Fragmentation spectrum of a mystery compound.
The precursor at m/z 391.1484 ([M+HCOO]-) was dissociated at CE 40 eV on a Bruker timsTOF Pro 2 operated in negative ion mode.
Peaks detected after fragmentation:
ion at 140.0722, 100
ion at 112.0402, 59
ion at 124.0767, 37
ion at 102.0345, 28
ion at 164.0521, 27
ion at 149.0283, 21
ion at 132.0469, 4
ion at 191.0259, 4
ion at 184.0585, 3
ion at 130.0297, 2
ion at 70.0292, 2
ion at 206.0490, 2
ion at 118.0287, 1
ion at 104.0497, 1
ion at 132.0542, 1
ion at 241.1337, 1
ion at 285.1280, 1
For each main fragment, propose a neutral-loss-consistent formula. 164.0521 C9H7FNO-, 140.0722 C7H10NO2-, 124.0767 C7H10NO-, 112.0402 C5H6NO2-
What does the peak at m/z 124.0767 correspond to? C7H10NO-
Precursor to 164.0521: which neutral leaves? C8H15F2NO4
Assigned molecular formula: C16H21F3N2O3
Can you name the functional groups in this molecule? alcohol, methoxy, urea, benzene ring, trifluoromethyl
Output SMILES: COc1ccc(C(NC(=O)NCCC2(O)CCC2)C(F)(F)F)cc1
